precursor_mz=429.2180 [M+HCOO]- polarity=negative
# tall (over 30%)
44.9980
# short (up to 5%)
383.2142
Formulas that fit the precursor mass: C16H26F2N8O (+0.1 ppm), C18H32N4O3S (+0.7 ppm), C15H33FN4O4S (-2.2 ppm); 28 CHNOPSFCl formulas within 5 ppm. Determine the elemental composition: C18H32N4O3S. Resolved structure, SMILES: CS(=O)(=O)N1CCCC1CNC(=O)NCC1(N)C2CC3CC(C2)CC1C3. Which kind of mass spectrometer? Orbitrap ID-X. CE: 30% (normalized).
